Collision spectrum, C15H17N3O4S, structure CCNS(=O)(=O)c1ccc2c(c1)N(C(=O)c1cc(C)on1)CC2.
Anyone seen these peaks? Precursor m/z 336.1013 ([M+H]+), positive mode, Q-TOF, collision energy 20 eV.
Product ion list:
156.081; 9 | 157.079; 4 | 168.068; 2 | 182.084; 3 | 183.092; 7 | 199.087; 27 | 212.059; 8 | 227.082; 100 | 245.092; 3 | 291.044; 23 | 336.102; 21
Collision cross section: 180.2
